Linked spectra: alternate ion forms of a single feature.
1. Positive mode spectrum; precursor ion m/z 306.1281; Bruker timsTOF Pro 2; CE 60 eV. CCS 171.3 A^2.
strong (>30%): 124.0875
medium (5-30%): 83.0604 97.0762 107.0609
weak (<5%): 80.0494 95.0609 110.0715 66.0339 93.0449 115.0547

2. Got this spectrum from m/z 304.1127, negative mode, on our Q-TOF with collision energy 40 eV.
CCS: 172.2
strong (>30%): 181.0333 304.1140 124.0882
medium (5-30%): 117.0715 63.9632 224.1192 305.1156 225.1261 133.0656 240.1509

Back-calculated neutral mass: 305.1208 from 306.1281 as [M+H]+, 305.1200 from 304.1127 as [M-H]-.
1. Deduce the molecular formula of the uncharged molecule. C15H19N3O2S
2. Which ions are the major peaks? from the [M+H]+ precursor, 124.0875 C6H10N3+, 107.0609 C6H7N2+, 97.0762 C5H9N2+, 80.0494 C5H6N+
3. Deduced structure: Cc1nn(C)c(NS(=O)(=O)c2ccc3c(c2)CCC3)c1C
